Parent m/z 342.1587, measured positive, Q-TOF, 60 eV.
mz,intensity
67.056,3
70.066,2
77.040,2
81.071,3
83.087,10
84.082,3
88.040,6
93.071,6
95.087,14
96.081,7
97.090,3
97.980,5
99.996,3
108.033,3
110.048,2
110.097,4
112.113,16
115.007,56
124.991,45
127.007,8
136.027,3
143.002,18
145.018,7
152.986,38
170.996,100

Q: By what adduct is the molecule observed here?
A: [M+H]+
Q: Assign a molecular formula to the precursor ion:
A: C16H25ClN3O3+
Q: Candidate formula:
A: C16H24ClN3O3
Q: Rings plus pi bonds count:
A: 6
Q: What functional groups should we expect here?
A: alcohol; urea; pyridine; aryl chloride
Q: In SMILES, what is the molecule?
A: CC(C)Oc1ncc(Cl)cc1NC(=O)N1CCCC(C)(O)CC1
Q: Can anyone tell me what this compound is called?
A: N-[5-chloro-2-(propan-2-yloxy)pyridin-3-yl]-4-hydroxy-4-methylazepane-1-carboxamide
